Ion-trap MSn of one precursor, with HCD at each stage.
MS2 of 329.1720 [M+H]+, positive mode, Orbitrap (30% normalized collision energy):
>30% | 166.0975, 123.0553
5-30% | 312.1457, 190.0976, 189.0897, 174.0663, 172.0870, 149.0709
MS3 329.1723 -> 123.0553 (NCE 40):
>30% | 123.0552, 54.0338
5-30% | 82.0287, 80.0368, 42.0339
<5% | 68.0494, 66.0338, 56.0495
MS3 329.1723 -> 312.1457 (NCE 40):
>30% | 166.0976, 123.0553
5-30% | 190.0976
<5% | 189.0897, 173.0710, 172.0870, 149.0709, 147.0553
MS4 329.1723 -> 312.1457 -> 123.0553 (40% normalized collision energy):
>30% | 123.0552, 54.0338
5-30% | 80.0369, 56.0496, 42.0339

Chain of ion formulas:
C16H21N6O2+ -(C10H14N4O)-> C6H7N2O+
C16H21N6O2+ -(H3N)-> C16H18N5O2+ -(C10H11N3O)-> C6H7N2O+
Question: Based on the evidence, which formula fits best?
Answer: C16H20N6O2
Question: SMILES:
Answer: Cc1cc(C(=O)N2CCN(c3ncccc3C(N)=O)CC2)n(C)n1
